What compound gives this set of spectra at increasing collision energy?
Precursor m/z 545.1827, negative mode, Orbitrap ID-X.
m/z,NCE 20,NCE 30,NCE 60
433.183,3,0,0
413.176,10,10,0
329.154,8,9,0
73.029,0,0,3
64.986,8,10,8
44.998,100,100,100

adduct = [M+HCOO]-
formula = C25H31F3O5S
class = Steroids and steroid derivatives / Steroid esters
smiles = CCC(=O)OC1(C(=O)SCF)C(C)CC2C3CC(F)C4=CC(=O)C=CC4(C)C3(F)C(O)CC21C
name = Fluticasone propionate
